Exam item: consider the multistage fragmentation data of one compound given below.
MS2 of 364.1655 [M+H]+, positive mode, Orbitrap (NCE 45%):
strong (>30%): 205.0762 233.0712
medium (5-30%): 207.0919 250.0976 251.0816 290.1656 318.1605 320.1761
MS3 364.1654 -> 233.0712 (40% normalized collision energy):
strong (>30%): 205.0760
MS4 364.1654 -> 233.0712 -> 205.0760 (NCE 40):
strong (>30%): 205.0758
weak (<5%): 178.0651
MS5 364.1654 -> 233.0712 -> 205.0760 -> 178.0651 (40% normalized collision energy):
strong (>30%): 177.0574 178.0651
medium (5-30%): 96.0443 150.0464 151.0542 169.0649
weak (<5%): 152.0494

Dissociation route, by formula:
C21H22N3O3+ -(C6H13NO2)-> C15H9N2O+ -(CO)-> C14H9N2+ -(CHN)-> C13H8N+
Question: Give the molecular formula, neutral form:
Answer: C21H21N3O3
Question: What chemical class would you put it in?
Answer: Carboxylic acids and derivatives / Amino acids, peptides, and analogues
Question: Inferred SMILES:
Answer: CC(C)CC(NC(=O)c1cc(-c2ccccn2)nc2ccccc12)C(=O)O
